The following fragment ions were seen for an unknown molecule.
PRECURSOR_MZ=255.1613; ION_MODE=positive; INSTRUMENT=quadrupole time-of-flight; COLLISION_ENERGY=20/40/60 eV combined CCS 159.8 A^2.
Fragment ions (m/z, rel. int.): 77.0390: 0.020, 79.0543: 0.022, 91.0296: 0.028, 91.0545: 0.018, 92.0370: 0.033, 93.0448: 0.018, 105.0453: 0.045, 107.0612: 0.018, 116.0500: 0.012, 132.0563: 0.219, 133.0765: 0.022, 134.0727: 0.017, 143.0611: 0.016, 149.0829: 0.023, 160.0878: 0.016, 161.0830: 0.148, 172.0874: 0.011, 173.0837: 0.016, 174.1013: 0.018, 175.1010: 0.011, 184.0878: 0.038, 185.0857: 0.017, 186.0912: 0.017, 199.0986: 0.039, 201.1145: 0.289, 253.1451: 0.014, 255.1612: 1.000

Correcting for [M+H]+, the parent compound comes out at 255.1613 - 1.0073 = 254.1540 Da.
A 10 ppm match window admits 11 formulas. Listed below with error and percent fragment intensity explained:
C12H19FN4O -1.0 ppm, 23%
C15H18N4 +3.5 ppm, 92%
C14H23ClN2 -3.7 ppm, 11%
C14H22O4 +8.7 ppm, 6%
C12H22N4S -9.8 ppm, 22%
Given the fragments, C15H18N4 is the most plausible formula (+3.5 ppm; RDBE 9).
Fragment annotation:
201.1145 C11H13N4+, loss of C4H6
199.0986 C11H11N4+, loss of C4H8
184.0878 C11H10N3+, loss of C4H9N
161.0830 C8H9N4+, loss of C7H10
132.0563 C7H6N3+, loss of C8H13N
Matched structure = 2-{2-methyl-7H-pyrrolo[2,3-d]pyrimidin-4-yl}-2,3,3a,4,7,7a-hexahydro-1H-isoindole, C15H18N4, Cc1nc(N2CC3CC=CCC3C2)c2cc[nH]c2n1
